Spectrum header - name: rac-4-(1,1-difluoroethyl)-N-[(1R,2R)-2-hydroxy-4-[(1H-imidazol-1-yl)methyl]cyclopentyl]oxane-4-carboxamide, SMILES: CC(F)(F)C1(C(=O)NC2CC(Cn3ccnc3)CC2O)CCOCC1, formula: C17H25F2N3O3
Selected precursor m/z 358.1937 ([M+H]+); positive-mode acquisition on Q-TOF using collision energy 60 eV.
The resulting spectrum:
69.0448, 58 | 73.0446, 39 | 77.0199, 9 | 77.0384, 43 | 79.0541, 100 | 81.0699, 90 | 91.0544, 10 | 97.0649, 12 | 99.0606, 30 | 101.0763, 31 | 105.0514, 10 | 109.0446, 15 | 109.0645, 13 | 111.0604, 42 | 129.0713, 13 | 149.0772, 11
Collision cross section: 187.2
